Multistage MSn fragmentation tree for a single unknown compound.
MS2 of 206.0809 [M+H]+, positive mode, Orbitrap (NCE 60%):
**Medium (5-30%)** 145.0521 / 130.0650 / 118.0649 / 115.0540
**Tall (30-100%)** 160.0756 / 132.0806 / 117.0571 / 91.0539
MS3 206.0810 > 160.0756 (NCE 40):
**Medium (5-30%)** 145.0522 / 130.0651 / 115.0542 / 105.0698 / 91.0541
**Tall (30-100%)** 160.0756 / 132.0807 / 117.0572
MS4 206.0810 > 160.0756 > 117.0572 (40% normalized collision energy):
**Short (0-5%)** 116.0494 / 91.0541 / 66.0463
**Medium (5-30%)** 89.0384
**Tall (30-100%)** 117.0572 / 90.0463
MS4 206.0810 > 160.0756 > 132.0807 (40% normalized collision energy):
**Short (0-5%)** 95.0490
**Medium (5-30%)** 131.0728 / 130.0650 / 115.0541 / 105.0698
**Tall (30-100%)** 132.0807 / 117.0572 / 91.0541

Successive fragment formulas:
C11H12NO3+ -(CH2O2)-> C10H10NO+ -(C2H3O)-> C8H7N+
C11H12NO3+ -(CH2O2)-> C10H10NO+ -(CO)-> C9H10N+
Formula: C11H11NO3
Smiles: CN1C(=O)CC(C(=O)O)c2ccccc21
